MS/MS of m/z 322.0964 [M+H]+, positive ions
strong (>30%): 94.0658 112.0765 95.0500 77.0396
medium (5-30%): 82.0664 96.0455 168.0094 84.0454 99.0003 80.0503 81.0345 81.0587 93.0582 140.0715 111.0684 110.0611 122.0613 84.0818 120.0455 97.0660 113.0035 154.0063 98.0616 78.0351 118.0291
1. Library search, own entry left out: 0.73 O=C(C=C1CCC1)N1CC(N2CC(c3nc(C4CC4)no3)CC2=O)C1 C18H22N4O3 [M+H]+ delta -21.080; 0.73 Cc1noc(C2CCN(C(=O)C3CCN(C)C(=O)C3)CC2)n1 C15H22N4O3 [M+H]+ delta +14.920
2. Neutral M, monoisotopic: 321.0880
3. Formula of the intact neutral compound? C15H16ClN3O3
4. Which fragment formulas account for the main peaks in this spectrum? 112.0765 C6H10NO+, 95.0500 C6H7O+, 94.0658 C6H8N+
5. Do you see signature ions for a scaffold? 77.0396 = phenyl
6. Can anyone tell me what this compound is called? 5-{2-[3-(3-chloro-2-methoxyphenyl)-1,2,4-oxadiazol-5-yl]ethyl}pyrrolidin-2-one
7. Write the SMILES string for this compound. COc1c(Cl)cccc1-c1noc(CCC2CCC(=O)N2)n1
8. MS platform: Bruker timsTOF Pro 2
9. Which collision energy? 60 eV
